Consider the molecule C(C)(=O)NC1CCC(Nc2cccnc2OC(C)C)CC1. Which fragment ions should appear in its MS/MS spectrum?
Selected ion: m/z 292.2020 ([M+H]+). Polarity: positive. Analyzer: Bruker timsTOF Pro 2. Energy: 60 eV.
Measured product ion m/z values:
140.1078 | 3 "C8H14NO+"
111.0561 | 36 "C5H7N2O+"
110.0480 | 2 "C5H6N2O+"
98.0971 | 22 "C6H12N+"
93.0453 | 89 "C5H5N2+"
81.0709 | 100 "C6H9+"
79.0553 | 61 "C6H7+"
77.0394 | 13 "C6H5+"
66.0349 | 3 "C4H4N+"
CCS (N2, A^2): 180.7
